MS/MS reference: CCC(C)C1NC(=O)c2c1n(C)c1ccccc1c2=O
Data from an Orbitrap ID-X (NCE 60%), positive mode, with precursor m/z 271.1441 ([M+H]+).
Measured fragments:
ABUNDANT (over 30%): 159.068 [C10H9NO+], 199.050 [C11H7N2O2+], 214.074 [C12H10N2O2+] | LESS ABUNDANT (5 to 30%): 185.071 [C11H9N2O+], 215.082 [C12H11N2O2+] | LOW ABUNDANCE (up to 5%): 130.065 [C9H8N+], 158.060 [C10H8NO+], 174.055
